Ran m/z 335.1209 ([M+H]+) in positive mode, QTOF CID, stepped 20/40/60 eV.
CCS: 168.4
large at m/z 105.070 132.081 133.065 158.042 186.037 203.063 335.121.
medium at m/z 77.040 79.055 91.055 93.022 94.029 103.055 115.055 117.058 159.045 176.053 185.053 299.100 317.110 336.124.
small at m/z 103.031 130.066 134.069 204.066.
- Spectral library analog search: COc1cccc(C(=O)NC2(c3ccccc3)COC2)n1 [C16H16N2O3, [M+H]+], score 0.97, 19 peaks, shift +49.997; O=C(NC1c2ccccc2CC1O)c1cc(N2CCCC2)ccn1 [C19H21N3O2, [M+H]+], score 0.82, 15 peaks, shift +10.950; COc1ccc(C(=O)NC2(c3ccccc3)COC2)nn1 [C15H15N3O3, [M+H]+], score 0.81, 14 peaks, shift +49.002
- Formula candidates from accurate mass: C12H14N8O4 (-0.5 ppm), C17H16F2N2O3 (+2.2 ppm), C9H20F2N4O5S (+4.1 ppm), C15H16ClFN6 (+8.2 ppm); 75 CHNOPSFCl formulas within 10 ppm
- Predicted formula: C17H16F2N2O3
- Give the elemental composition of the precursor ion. C17H17F2N2O3+
- What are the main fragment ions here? 317.110 C17H15F2N2O2+, 203.063 C8H9F2N2O2+, 186.037 C8H6F2NO2+, 185.053 C8H7F2N2O+, 158.042 C7H6F2NO+, 105.070 C8H9+, 94.029 C5H4NO+, 91.055 C7H7+
- Structure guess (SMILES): O=C(NC1(c2ccccc2)COC1)c1cccc(OCC(F)F)n1
